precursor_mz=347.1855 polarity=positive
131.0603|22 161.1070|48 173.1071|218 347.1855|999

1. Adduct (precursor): [M+H]+
2. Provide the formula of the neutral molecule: C21H22N4O
3. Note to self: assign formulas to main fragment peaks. 173.1071 C11H13N2+; 161.1070 C10H13N2+
4. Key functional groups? amide, benzene ring, indole, imidazole
5. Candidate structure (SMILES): CC(C)n1cnc2cc(CNC(=O)Cc3c[nH]c4ccccc34)ccc21
6. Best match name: 2-(1H-INDOL-3-YL)-N-{[1-(PROPAN-2-YL)-1H-1,3-BENZODIAZOL-5-YL]METHYL}ACETAMIDE
7. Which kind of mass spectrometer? Orbitrap ID-X
8. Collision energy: NCE 20
